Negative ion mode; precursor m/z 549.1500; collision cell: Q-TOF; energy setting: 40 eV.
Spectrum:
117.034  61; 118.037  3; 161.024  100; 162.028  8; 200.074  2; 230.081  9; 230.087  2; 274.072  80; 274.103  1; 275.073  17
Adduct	[2M-H]-
Formula	C14H13NO5
Smiles	O=C(O)C1COCCN1C(=O)c1cc2ccccc2o1
